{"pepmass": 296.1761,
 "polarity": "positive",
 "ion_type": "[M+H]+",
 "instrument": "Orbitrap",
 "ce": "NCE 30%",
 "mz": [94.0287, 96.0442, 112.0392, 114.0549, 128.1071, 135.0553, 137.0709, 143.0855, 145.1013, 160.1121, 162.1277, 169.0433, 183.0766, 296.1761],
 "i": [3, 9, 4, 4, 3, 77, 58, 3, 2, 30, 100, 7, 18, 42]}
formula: C18H21N3O
smiles: Cc1ncc(C(=O)N2CCC(Cc3ccccc3)C2)c(C)n1
